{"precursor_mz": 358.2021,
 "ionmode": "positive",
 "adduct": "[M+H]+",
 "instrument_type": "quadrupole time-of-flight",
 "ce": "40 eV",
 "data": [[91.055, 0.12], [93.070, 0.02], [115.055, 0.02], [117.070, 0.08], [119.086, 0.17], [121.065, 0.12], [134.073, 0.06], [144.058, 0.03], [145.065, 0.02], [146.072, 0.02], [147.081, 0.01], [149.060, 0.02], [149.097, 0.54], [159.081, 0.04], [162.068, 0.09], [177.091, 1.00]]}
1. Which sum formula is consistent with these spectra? C21H27NO4
2. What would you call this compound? 2-{[(5-methoxy-2-methyl-2,3-dihydro-1-benzofuran-7-yl)methyl][(2-methoxyphenyl)methyl]amino}ethan-1-ol
3. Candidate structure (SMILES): COc1cc2c(c(CN(CCO)Cc3ccccc3OC)c1)OC(C)C2
